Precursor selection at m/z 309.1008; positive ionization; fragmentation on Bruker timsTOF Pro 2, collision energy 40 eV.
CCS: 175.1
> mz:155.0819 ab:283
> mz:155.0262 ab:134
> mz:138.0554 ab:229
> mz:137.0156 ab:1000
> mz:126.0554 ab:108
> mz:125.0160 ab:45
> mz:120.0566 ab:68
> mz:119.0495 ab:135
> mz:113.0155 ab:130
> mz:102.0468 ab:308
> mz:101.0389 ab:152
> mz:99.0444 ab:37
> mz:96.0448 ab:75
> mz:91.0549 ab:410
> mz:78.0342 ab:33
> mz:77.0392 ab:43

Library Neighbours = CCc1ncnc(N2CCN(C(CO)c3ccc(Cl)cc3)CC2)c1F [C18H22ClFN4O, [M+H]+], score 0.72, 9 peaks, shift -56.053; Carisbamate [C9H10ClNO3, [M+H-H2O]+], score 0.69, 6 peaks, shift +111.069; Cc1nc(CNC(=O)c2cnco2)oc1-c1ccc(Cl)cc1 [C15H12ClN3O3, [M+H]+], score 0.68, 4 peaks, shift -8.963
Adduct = [M+H]+
Formula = C15H17ClN2O3
Groups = alcohol; secondary amine; benzene ring; aryl chloride
Smiles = OCC(NCc1noc2c1COCC2)c1cccc(Cl)c1
